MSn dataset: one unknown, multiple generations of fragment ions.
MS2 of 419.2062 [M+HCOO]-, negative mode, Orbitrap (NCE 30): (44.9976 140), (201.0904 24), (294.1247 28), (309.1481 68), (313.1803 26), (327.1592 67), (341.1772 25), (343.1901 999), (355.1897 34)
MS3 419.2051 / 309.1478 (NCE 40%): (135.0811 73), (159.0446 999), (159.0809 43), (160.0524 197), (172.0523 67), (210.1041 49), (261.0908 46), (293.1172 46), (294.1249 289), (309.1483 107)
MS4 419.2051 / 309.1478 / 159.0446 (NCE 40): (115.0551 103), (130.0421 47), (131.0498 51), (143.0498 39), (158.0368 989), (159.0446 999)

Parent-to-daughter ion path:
C23H31O7-, minus C3H10O4 gives C20H21O3-, minus C10H14O gives C10H7O2-
Which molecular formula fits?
C22H30O5
Class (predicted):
Hydroxysteroids
Proposed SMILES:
CC1CC2C(C(O)CC3(C)C2CCC3(O)C(=O)CO)C2(C)C=CC(=O)C=C12
What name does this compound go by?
methylprednisolone
